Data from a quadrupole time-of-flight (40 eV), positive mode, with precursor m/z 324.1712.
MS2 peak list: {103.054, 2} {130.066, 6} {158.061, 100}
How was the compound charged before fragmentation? [M+H]+
Monoisotopic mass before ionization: 323.1634
Formula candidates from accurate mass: C19H21N3O2 (+1.7 ppm), C11H25N5O4S (+3.7 ppm), C14H22ClN7 (+4.3 ppm), C12H26FN5S2 (+7.9 ppm), C16H25N3O2S (-8.7 ppm); 27 CHNOPSFCl formulas within 10 ppm
Which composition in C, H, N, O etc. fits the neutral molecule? C19H21N3O2
Notable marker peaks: 130.066 = indolylmethyl (quinolinium)
Does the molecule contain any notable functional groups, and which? amide, methoxy, benzene ring, pyridine, indole
Can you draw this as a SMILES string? COCCN(Cc1ccccn1)C(=O)c1cn(C)c2ccccc12
